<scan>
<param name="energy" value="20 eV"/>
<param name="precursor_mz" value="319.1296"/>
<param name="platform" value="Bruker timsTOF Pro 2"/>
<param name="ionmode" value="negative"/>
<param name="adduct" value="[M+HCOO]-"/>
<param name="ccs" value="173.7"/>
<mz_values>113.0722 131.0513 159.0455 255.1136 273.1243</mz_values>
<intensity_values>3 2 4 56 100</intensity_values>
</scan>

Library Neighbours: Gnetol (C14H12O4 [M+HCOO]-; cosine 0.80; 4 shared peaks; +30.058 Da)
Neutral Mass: 274.1317
Candidate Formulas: C13H20F2N2S (-0.5 ppm), C15H18N2O3 (-1.3 ppm), C11H22F3O2P (+1.6 ppm), C12H19FN2O4 (-5.4 ppm), C13H23O4P (-7.3 ppm); 19 CHNOPSFCl formulas within 10 ppm
Formula: C15H18N2O3
Precursor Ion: C16H19N2O5-
Neutral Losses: CH2O2 (formic acid from the adduct) to 273.1243
Smiles: NC(=O)C1CCN(C(=O)C2(O)Cc3ccccc3C2)C1
